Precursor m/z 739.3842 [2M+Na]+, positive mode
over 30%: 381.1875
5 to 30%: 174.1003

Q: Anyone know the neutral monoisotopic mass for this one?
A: 358.1980
Q: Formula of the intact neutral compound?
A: C17H25F3N4O
Q: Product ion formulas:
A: 381.1875 C17H25F3N4NaO+, 174.1003 C8H13N3Na+
Q: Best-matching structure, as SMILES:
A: FC(F)(F)C1CCCCC1CNC(=O)N1CCC(c2nccn2C)C1
Q: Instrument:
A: Bruker timsTOF Pro 2
Q: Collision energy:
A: 20/40/60 eV combined
Q: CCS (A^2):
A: 255.2
